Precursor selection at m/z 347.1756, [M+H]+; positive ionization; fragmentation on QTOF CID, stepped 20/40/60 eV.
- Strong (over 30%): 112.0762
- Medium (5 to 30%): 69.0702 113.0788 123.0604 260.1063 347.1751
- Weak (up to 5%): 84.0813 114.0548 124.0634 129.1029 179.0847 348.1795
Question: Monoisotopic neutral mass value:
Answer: 346.1675
Question: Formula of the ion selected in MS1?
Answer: C14H27N4O4S+
Question: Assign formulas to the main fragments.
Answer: 260.1063 C10H18N3O3S+, 123.0604 C3H11N2OS+, 112.0762 C6H10NO+, 84.0813 C5H10N+, 69.0702 C5H9+
Question: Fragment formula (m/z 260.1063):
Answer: C10H18N3O3S+
Question: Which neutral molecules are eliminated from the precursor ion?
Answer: C4H9NO (morpholine) to 260.1063
Question: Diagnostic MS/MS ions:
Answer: 84.0813 = tetrahydropyridinium (piperidine type)
Question: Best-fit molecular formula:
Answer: C14H26N4O4S
Question: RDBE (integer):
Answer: 4
Question: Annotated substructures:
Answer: sulfonamide, urea, piperidine, piperazine, morpholine
Question: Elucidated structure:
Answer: O=C(N1CCCCC1)N1CCN(S(=O)(=O)N2CCOCC2)CC1
Question: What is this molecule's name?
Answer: 4-{[4-(piperidine-1-carbonyl)piperazin-1-yl]sulfonyl}morpholine
